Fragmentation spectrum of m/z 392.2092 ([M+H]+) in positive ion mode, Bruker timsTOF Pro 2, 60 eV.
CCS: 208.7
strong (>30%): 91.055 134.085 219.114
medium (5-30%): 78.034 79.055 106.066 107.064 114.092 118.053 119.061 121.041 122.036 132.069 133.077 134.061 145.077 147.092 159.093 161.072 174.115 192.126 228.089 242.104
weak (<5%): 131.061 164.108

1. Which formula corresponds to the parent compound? C22H25N5O2
2. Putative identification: N-(1-benzyl-1H-pyrazol-5-yl)-6-(2,6-dimethylmorpholin-4-yl)pyridine-3-carboxamide
3. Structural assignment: CC1CN(c2ccc(C(=O)Nc3ccnn3Cc3ccccc3)cn2)CC(C)O1
